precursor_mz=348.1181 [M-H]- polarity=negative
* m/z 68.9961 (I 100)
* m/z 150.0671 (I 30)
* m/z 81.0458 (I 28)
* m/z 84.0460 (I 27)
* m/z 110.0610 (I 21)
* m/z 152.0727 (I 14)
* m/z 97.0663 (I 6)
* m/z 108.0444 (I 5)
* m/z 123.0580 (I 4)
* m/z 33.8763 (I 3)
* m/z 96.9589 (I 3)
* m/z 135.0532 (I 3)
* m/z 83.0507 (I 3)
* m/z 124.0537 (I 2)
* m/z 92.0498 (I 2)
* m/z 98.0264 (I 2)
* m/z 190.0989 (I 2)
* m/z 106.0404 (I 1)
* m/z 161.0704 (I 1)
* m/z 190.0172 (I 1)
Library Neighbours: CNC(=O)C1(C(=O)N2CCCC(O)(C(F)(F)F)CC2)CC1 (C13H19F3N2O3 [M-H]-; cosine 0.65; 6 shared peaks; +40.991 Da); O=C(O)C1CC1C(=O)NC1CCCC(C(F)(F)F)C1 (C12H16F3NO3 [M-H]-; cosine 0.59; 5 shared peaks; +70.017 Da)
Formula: C14H18F3N3O4
Fragments: 150.0671 C7H8N3O-; 110.0610 C6H8NO-; 108.0444 C6H6NO-; 97.0663 C6H9O-; 84.0460 C4H6NO-; 81.0458 C4H5N2-; 68.9961 CF3-
Smiles: Cn1ncc(C(=O)O)c1C(=O)N1CCC(C(C)(O)C(F)(F)F)CC1
Name: 1-methyl-5-[4-(1,1,1-trifluoro-2-hydroxypropan-2-yl)piperidine-1-carbonyl]-1H-pyrazole-4-carboxylic acid
Instrument: Bruker timsTOF Pro 2
Collision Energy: 60 eV
Ccs: 169.8
